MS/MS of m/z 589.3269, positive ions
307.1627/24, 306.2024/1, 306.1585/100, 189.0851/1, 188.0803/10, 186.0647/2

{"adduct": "[2M+Na]+", "formula": "C17H21N3O", "precursor_ion": "C34H42N6NaO2+", "fragments": "306.1585 C17H21N3NaO+, 188.0803 C8H11N3NaO+", "smiles": "Cc1ccccc1C(C)N(C)C(=O)c1cn2c(n1)CCC2", "instrument": "Bruker timsTOF Pro 2", "collision_energy": "60 eV", "ccs": "254.8"}
